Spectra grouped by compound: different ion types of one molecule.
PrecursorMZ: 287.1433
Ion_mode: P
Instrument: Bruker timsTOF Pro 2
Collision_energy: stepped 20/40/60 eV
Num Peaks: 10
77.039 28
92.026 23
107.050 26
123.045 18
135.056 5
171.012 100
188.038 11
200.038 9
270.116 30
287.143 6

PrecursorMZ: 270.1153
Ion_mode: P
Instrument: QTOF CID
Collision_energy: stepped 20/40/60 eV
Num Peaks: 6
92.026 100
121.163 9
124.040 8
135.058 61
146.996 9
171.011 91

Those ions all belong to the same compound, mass 286.1360 from 287.1433 as [M+H]+, 286.1346 from 270.1153 as [M+H-NH3]+.
- Give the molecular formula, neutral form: C13H22N2O3S
- Peak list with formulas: from the [M+H-NH3]+ precursor, 171.011 C7H7O3S+; 92.026 C6H4O+
- Candidate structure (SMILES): O=S(=O)(NCC(N)(CC)CC)c1ccc(OC)cc1
- Can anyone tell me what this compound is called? N-(2-amino-2-ethylbutyl)-4-methoxybenzene-1-sulfonamide
